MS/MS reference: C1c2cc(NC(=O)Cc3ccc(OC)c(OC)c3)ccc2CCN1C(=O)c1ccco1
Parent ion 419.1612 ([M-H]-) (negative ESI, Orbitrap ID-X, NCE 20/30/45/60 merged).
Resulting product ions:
136.0527, 100 "C8H8O2-" / 121.0290, 54 "C7H5O2-" / 419.1619, 52 "C24H23N2O5-" / 267.0771, 5 "C15H11N2O3-" / 168.0428, 3 / 151.0763, 2 "C9H11O2-" / 162.0322, 2 "C9H6O3-"
